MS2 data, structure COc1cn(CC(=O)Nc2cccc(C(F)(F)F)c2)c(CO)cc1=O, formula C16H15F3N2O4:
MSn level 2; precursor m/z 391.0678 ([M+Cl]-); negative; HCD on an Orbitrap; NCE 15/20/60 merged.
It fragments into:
96.0448 34
106.0291 40
109.0162 53
120.0448 20
122.0241 46 C6H4NO2-
123.0318 46
124.0397 291
134.0240 85
135.0318 157
138.0552 433
151.0268 21
160.0370 592
162.0189 23 C8H4NO3-
166.0501 20
179.0217 29
194.0449 850 C9H8NO4-
355.0902 999 C16H14F3N2O4-
